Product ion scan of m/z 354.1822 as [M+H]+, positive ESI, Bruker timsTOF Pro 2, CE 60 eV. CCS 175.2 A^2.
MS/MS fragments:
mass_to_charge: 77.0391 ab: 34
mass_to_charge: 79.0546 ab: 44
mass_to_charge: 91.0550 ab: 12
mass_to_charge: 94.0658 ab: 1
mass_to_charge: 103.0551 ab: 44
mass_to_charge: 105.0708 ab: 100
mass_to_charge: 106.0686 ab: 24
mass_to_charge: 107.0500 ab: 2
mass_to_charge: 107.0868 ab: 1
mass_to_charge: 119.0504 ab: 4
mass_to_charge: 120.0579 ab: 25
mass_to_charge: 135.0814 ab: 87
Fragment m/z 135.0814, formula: C9H11O+. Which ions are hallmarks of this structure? 91.0550 = benzyl/tropylium, 77.0391 = phenyl. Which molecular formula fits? C20H23N3O3. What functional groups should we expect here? lactam; methoxy; urea; benzene ring. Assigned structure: COc1ccc(CCNC(=O)NC2CCN(c3ccccc3)C2=O)cc1.
